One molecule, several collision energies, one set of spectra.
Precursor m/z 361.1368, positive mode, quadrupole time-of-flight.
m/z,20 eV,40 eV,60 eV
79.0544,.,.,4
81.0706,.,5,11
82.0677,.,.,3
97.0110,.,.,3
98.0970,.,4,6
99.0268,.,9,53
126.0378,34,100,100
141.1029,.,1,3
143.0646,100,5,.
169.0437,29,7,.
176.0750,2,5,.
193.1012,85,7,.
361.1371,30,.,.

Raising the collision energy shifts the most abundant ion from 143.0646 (C6H11N2S+) to 126.0378 (C6H8NS+).
1. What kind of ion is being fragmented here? [M+H]+
2. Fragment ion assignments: 193.1012 C7H17N2O2S+, 169.0437 C7H9N2OS+, 143.0646 C6H11N2S+, 126.0378 C6H8NS+, 81.0706 C6H9+
3. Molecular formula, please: C14H24N4O3S2
4. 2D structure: O=S(C)(=O)NC1CCCCC1NC(=O)NCc1ncc(CC)s1
